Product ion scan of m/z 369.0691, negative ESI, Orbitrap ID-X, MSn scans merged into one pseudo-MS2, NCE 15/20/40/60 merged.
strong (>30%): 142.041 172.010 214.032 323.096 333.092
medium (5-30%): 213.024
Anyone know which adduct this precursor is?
[M+Cl]-
Which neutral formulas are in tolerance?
C17H14N6S (-1.1 ppm), C8H20ClFN6O3S (+2.0 ppm), C19H14F4O (+4.9 ppm); 44 CHNOPSFCl formulas within 5 ppm
Molecular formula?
C17H14N6S
Fragment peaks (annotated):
333.092 C17H13N6S-; 213.024 C10H5N4S-; 172.010 C9H4N2S-
Can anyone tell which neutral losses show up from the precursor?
ClH (hydrogen chloride) to 333.092
Q: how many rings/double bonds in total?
14
Predicted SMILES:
c1ccc(CNc2nc(-c3cccc(-n4cnnn4)c3)cs2)cc1
